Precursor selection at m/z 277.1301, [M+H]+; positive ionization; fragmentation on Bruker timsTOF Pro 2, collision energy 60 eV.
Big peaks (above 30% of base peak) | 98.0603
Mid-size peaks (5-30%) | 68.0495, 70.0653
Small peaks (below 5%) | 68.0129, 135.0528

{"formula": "C13H16N4O3", "smiles": "CN1CC(NC(=O)c2cc(=O)[nH]c(C3CC3)n2)CC1=O"}
